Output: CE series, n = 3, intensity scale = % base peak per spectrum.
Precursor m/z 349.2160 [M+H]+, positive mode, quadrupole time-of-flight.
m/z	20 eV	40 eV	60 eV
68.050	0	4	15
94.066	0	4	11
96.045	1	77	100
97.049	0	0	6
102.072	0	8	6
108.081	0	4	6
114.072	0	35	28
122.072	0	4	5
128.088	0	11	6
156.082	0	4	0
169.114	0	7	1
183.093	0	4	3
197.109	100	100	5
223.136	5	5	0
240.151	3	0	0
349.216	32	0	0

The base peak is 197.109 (C10H14FN2O+) when the collision energy is low and 96.045 (C5H6NO+) when it is high.
1. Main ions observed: 197.109 C10H14FN2O+, 128.088 C7H11FN+, 114.072 C6H9FN+, 96.045 C5H6NO+, 68.050 C4H6N+
2. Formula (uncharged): C17H25FN6O
3. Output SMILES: Cc1cc(CN2CC(F)CC2CN(C)Cc2nc(C3CC3)n[nH]2)on1
